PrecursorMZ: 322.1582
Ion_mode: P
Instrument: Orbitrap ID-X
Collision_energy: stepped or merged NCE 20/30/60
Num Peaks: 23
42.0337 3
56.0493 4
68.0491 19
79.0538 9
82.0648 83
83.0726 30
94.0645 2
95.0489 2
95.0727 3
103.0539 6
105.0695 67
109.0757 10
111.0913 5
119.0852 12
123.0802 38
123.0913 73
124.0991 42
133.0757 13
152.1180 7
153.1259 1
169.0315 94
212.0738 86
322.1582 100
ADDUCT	[M+H]+
FORMULA	C16H23N3O2S
SMILES	Cc1ccc(C)c(S(=O)(=O)N(C)Cc2c(C)nn(C)c2C)c1
